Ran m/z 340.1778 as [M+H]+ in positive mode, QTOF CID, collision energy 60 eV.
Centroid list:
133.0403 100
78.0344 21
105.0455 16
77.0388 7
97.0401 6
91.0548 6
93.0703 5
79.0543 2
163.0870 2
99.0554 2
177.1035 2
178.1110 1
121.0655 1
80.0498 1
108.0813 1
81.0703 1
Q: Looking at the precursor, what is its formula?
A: C18H22N5O2+
Q: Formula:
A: C18H21N5O2
Q: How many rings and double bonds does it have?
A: 11
Q: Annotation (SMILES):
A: CCc1nnc(C23CCCC2CN(C(=O)c2ccc(C#N)n2C)C3)o1
